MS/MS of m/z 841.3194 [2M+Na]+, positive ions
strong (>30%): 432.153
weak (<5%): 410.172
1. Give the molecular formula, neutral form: C22H23N3O5
2. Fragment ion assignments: 432.153 C22H23N3NaO5+
3. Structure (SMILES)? O1c2ccccc2N(C(=O)CCCn2c(=O)oc3ccccc32)CC1C(=O)N(C)C
4. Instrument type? Bruker timsTOF Pro 2
5. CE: stepped 20/40/60 eV
6. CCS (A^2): 279.7
